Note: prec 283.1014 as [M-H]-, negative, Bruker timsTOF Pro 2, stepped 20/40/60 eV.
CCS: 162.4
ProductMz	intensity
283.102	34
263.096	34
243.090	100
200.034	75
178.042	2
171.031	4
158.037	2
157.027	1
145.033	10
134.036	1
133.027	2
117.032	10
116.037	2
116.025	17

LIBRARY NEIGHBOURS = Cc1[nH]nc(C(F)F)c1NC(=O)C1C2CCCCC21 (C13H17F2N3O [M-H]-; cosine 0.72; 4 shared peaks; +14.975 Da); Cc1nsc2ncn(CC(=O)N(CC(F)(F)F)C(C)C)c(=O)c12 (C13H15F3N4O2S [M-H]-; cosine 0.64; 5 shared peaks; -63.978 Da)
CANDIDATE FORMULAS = C12H14F2N4O2 (+0.7 ppm), C15H21FS2 (+6.4 ppm), C18H12N4 (+8.7 ppm); 28 CHNOPSFCl formulas within 10 ppm
FORMULA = C12H14F2N4O2
SMILES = CC(C)N(CC(F)F)C(=O)c1cccn2c(=O)[nH]nc12
